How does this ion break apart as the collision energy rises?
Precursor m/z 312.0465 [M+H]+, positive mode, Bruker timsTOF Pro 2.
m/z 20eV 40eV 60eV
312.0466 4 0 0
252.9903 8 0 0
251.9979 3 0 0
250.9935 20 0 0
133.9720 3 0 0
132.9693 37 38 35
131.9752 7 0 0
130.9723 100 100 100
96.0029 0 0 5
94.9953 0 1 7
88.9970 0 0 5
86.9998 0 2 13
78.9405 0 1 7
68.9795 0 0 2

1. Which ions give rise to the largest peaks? 250.9935 C12H8ClO2S+; 130.9723 C5H4ClS+
2. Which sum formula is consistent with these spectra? C14H14ClNO3S
3. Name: 4-[(5-chlorothiophen-2-yl)methoxy]-N-(2-hydroxyethyl)benzamide
4. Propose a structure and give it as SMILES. O=C(NCCO)c1ccc(OCc2ccc(Cl)s2)cc1
